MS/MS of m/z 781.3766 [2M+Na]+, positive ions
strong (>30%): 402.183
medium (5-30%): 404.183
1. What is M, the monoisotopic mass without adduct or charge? 379.1930
2. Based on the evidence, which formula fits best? C19H29N3O3S
3. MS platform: Bruker timsTOF Pro 2
4. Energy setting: 40 eV
5. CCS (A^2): 282.5
